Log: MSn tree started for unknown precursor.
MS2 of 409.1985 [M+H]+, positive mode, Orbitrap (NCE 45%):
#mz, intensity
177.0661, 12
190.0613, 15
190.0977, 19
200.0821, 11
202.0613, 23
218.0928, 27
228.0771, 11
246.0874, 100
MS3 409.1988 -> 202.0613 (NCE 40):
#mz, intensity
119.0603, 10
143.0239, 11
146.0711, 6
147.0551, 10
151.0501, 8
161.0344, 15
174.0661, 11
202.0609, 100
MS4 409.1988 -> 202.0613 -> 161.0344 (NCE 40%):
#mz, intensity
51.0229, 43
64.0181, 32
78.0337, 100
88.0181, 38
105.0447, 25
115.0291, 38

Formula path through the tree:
C21H25N6O3+ -(C11H17N3O)-> C10H8N3O2+ -(C2H3N)-> C8H5N2O2+
FORMULA	C21H24N6O3
CLASS	Diazinanes / Piperazines
NAME	4-{6-METHYL-5-[4-(PYRIDIN-2-YL)PIPERAZINE-1-CARBONYL]FURO[2,3-D]PYRIMIDIN-4-YL}MORPHOLINE
SMILES	Cc1oc2ncnc(N3CCOCC3)c2c1C(=O)N1CCN(c2ccccn2)CC1
